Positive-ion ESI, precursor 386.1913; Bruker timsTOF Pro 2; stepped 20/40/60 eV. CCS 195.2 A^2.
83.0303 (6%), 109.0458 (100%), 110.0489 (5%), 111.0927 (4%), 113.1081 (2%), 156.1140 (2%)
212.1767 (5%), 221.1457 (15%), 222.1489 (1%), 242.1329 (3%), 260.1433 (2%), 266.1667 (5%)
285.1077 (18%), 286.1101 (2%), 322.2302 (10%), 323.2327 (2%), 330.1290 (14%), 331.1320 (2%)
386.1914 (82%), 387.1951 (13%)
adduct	[M+H]+
neutral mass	385.1835
formula	C18H28FN3O3S
fragments	330.1290 C14H21FN3O3S+, 285.1077 C13H18FN2O2S+, 212.1767 C11H22N3O+, 111.0927 C6H11N2+, 109.0458 C7H6F+
diagnostic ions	109.0458 = fluorobenzyl
smiles	CC(C)(C)NC(=O)CN1CCCN(S(=O)(=O)Cc2ccc(F)cc2)CC1
